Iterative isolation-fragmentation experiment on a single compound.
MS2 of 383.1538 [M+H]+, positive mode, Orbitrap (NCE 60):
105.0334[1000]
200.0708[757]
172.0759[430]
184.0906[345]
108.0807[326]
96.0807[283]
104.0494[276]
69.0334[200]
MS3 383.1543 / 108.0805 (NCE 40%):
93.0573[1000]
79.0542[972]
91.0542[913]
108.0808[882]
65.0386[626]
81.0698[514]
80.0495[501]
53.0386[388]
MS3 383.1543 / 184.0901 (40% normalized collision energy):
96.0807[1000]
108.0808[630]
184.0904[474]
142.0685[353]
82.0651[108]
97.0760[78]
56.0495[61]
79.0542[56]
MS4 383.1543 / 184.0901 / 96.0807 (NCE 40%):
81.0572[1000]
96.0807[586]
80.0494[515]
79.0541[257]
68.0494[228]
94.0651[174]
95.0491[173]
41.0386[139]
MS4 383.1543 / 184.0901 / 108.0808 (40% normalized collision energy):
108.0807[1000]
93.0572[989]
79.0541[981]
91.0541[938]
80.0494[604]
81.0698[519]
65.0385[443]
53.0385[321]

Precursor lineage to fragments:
C20H23N4O2S+, minus C12H9NO2 gives C8H14N3S+
{"formula": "C20H22N4O2S", "smiles": "Cc1oc(-c2ccccc2)nc1CC(=O)Nc1ncc(C2CCNCC2)s1"}
